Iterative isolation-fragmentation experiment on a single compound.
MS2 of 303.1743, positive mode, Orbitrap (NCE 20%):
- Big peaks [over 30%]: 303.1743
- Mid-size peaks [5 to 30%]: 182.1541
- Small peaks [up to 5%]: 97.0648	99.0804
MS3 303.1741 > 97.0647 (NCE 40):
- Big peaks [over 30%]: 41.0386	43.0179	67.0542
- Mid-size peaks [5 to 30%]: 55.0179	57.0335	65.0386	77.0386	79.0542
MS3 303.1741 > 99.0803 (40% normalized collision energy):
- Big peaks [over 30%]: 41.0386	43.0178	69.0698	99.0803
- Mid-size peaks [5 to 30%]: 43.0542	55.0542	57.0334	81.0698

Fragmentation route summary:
C14H27N2O3S+ -(C8H18N2O2S)-> C6H9O+
C14H27N2O3S+ -(C8H16N2O2S)-> C6H11O+
{"adduct": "[M+H]+", "formula": "C14H26N2O3S", "smiles": "O=S(=O)(NC1CCN(CC2CCOCC2)CC1)C1CC1"}
